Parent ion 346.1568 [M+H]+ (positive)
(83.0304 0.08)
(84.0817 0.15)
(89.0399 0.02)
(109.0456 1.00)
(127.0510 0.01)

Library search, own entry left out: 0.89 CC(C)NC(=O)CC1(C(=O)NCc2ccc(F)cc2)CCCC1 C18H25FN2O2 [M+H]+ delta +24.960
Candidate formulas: C20H24ClNO2 (-0.1 ppm), C18H20FN3O3 (+1.9 ppm), C16H22F3N3S (+2.5 ppm), C16H25FNO4P (-2.9 ppm), C14H26ClF2NO4 (-6.7 ppm); 59 CHNOPSFCl formulas within 10 ppm
Elemental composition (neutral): C18H20FN3O3
Peaks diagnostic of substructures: 109.0456 = fluorobenzyl, 84.0817 = tetrahydropyridinium (piperidine type)
Output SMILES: OC(=O)c1cnn(C2CCN(C(=O)Cc3ccc(F)cc3)CC2)c1C
Instrument: Bruker timsTOF Pro 2
Which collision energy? 60 eV
Collision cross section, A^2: 182.1
